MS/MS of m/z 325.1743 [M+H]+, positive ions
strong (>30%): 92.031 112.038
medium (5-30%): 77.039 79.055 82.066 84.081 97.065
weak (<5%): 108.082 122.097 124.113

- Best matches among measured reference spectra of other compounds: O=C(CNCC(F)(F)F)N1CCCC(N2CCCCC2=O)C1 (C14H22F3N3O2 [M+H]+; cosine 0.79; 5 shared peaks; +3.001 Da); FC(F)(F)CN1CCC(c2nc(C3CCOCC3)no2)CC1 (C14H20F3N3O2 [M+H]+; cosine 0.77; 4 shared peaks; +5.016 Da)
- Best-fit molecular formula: C14H23F3N2O3
- Fragmentation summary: 112.038 C3H5F3N+; 97.065 C6H9O+; 92.031 C3H4F2N+; 84.081 C5H10N+; 82.066 C5H8N+
- Index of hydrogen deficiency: 3
- Please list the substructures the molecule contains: amide, secondary amine, morpholine, trifluoromethyl
- Structure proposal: CC1(C)CN(C(=O)CNCC(F)(F)F)CC2(CCCOC2)O1
- Instrument: Bruker timsTOF Pro 2
- Energy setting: 60 eV
- Collision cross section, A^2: 169.7
